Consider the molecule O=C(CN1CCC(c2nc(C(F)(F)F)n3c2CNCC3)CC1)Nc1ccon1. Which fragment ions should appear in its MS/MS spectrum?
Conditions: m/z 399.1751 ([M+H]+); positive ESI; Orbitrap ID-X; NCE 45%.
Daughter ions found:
(42.0337 36) [C2H4N+]
(56.0492 31) [C3H6N+]
(70.0647 999) [C4H8N+]
(94.0647 42) [C6H8N+]
(96.0803 57) [C6H10N+]
(244.1053 252) [C11H13F3N3+]
(287.1477 766) [C13H18F3N4+]
